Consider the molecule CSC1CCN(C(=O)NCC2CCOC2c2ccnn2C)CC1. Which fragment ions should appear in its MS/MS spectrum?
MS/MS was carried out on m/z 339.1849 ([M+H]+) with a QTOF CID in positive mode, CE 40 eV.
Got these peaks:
(153.1029,100) [C8H13N2O+]
(158.0643,31) [C7H12NOS+]
(165.1028,21) [C9H13N2O+]
(130.0694,19) [C6H12NS+]
(123.0923,12) [C7H11N2+]
(135.0922,12) [C8H11N2+]
(110.0606,9) [C6H8NO+]
(130.0328,6) [C5H8NOS+]
(122.0840,6) [C7H10N2+]
(95.0616,4) [C5H7N2+]
(147.0922,3) [C9H11N2+]
(115.0580,3) [C6H11S+]
Ion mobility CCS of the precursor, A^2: 173.6
